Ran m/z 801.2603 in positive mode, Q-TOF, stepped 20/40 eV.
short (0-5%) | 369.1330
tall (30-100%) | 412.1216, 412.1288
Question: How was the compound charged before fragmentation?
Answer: [2M+Na]+
Question: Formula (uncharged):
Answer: C20H18F3N3O2
